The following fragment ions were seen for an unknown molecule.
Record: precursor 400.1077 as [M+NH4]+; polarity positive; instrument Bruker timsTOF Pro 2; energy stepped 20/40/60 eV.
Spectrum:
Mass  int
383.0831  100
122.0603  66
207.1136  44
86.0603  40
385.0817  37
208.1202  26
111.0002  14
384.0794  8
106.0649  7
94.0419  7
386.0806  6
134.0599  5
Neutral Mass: 382.0754
Precursor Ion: C17H23ClN3O4S+
Fragments: 383.0831 C17H20ClN2O4S+; 207.1136 C11H15N2O2+; 122.0603 C7H8NO+
Neutral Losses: H3N (ammonia from the adduct) to 383.0831
Formula: C17H19ClN2O4S
Rdbe: 9
Smiles: c1(S(=O)(=O)N(C)c2ccc(OCC(=O)NCC)cc2)ccc(Cl)cc1
